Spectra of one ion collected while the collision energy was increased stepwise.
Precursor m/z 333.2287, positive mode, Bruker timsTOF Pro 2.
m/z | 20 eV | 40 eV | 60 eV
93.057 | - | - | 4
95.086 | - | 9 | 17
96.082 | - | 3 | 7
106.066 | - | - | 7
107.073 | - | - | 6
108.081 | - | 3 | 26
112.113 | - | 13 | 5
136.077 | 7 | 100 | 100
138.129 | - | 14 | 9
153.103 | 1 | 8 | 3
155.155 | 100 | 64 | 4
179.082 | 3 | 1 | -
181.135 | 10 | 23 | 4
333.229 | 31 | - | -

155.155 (C9H19N2+) dominates at low energy and 136.077 (C8H10NO+) at high energy.
adduct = [M+H]+
fragments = 181.135 C10H17N2O+, 155.155 C9H19N2+, 138.129 C9H16N+, 136.077 C8H10NO+, 112.113 C7H14N+, 108.081 C7H10N+, 95.086 C7H11+
formula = C18H28N4O2
smiles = Cc1ccc(CNC(=O)N2CCCC23CCN(C)CC3)c(=O)n1C
